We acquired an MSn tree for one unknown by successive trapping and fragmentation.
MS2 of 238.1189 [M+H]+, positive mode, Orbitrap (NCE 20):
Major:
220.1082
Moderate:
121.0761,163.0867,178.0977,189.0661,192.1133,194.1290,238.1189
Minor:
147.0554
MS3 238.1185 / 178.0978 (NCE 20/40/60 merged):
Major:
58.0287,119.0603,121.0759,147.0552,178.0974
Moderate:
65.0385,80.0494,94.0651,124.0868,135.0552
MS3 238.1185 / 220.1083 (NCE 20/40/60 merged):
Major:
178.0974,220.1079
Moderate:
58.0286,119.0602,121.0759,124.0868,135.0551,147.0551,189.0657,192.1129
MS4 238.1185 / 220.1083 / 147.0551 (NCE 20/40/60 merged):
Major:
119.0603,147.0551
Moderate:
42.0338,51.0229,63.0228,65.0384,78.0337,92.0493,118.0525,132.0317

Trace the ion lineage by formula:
C11H16N3O3+, minus C2H4O2 gives C9H12N3O+
C11H16N3O3+, minus H2O gives C11H14N3O2+, minus C3H7NO gives C8H7N2O+
formula: C11H15N3O3
smiles: c1(C2C(C(=O)O)CCC(=O)N2C)cnn(C)c1
